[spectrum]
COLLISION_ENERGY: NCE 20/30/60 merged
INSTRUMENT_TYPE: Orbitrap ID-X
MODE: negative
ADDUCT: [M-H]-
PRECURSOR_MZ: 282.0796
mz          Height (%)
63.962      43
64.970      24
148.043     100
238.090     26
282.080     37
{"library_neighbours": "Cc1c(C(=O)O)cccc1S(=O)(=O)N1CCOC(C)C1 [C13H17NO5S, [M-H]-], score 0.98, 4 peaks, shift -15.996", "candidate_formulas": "C6H12ClF2N9 (-1.2 ppm), C13H17NO4S (-3.4 ppm), C17H9N5 (+3.8 ppm), C13H14FNO5 (+4.5 ppm); 13 CHNOPSFCl formulas within 5 ppm", "formula": "C13H17NO4S", "precursor_ion": "C13H16NO4S-", "fragments": "238.090 C12H16NO2S-, 148.043 C5H10NO2S-, 64.970 HO2S-, 63.962 O2S-", "neutral_losses": "CO2 (carbon dioxide) to 238.090", "smiles": "Cc1ccc(C(=O)O)cc1S(=O)(=O)N1CCCCC1"}
